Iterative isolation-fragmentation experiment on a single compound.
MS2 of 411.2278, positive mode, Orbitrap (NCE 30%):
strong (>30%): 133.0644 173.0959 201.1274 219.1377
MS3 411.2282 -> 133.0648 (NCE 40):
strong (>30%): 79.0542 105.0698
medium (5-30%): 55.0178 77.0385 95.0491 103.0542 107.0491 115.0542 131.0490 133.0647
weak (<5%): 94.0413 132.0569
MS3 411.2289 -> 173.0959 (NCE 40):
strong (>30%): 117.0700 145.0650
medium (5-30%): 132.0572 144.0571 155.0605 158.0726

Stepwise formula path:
C24H31N2O4+ -(C15H22N2O3)-> C9H9O+
C24H31N2O4+ -(C12H18N2O3)-> C12H13O+
{"adduct": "[M+H]+", "formula": "C24H30N2O4", "smiles": "CCOc1ccc(C2(CNC(=O)NC3CCc4c(O)cccc43)CCOCC2)cc1"}
